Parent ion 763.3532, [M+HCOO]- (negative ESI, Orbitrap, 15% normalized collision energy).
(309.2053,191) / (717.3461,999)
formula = C38H54O13
precursor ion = C39H55O15-
fragments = 717.3461 C38H53O13-
class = Lipids and lipid-like molecules > Steroids and steroid derivatives > Steroidal glycosides
np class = Terpenoids / Triterpenoids
smiles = CC(=O)OC(C)(C)C=CC(=O)C(C)(O)C1C(O)CC2(C)C3CC=C4C(C=C(OC5OC(CO)C(O)C(O)C5O)C(=O)C4(C)C)C3(C)C(=O)CC12C
reported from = Citrullus colocynthis, Citrullus lanatus
